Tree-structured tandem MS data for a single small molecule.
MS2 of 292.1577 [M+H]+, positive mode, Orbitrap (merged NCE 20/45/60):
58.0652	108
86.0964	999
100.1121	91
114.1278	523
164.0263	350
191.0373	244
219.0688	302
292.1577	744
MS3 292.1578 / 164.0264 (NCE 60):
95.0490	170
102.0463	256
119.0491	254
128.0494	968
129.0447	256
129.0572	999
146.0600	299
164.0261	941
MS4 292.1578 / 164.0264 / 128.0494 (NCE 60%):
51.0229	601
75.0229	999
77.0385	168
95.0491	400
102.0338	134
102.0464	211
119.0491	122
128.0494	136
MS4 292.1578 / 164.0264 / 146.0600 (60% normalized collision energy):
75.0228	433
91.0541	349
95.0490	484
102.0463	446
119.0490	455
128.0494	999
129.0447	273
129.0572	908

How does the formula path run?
C16H23ClN3+, minus C7H16N2 gives C9H7ClN+, minus ClH gives C9H6N+
MolecularFormula:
C16H22ClN3
What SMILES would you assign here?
CCN(CC)CCCNc1ccnc2cc(Cl)ccc12
Name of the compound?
AQ-13 free base
